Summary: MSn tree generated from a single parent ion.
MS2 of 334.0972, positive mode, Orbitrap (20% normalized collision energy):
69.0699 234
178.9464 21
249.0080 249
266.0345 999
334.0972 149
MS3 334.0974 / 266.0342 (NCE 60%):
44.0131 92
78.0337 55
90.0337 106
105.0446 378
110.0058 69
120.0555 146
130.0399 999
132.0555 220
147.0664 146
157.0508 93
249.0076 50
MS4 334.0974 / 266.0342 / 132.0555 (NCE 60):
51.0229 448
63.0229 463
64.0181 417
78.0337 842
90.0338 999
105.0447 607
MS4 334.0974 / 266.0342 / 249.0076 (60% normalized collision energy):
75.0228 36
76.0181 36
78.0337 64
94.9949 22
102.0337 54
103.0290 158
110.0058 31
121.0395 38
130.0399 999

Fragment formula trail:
C14H16N5O3S+, minus C5H8 gives C9H8N5O3S+, minus H3N gives C9H5N4O3S+
1. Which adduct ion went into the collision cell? [M+H]+
2. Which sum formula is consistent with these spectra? C14H15N5O3S
3. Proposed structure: CC1(NC(=O)c2ccc3c(c2)S(=O)(=O)Nc2ncnn2-3)CCC1
